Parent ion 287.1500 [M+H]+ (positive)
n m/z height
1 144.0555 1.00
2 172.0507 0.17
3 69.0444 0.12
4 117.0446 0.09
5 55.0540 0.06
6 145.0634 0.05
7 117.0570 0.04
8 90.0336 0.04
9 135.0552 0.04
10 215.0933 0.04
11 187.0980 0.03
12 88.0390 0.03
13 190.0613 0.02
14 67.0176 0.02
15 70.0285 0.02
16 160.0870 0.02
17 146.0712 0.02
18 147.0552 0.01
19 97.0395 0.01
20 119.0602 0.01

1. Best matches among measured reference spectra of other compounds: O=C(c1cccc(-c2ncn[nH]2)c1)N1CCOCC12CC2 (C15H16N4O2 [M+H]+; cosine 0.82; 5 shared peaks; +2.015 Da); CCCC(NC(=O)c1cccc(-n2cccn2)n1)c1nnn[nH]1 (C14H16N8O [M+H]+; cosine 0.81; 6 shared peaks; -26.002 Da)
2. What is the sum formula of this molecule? C15H18N4O2
3. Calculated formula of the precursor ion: C15H19N4O2+
4. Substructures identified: amide; pyridine; pyrazole
5. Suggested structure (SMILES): CC1CCOCCN1C(=O)c1ccnc(-n2cccn2)c1
6. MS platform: Orbitrap ID-X
7. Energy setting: NCE 60
